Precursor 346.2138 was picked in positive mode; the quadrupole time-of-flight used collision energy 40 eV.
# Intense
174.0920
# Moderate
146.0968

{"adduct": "[M+H]+", "neutral_mass": "345.2052", "candidate_formulas": "C16H28FN3O4 (+0.4 ppm), C19H27N3O3 (+3.7 ppm), C16H31ClF3NO (+5.5 ppm), C16H31N3O3S (-6.1 ppm), C12H24FN9O2 (+8.2 ppm); 26 CHNOPSFCl formulas within 10 ppm", "formula": "C19H27N3O3", "fragments": "174.0920 C11H12NO+, 146.0968 C10H12N+", "smiles": "CNC(=O)C1(COC)CCCN1Cc1ccc2c(c1)CCC(=O)N2C"}
